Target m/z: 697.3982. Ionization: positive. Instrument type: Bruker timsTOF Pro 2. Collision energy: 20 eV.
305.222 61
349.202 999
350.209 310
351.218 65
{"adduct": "[2M+H]+", "neutral_mass": "348.1950", "formula": "C21H24N4O", "smiles": "c1(C#N)ccc(NCC2CCCN2C(=O)CCCc2ccccc2)cn1", "name": "5-({[(2R)-1-(4-phenylbutanoyl)pyrrolidin-2-yl]methyl}amino)pyridine-2-carbonitrile"}
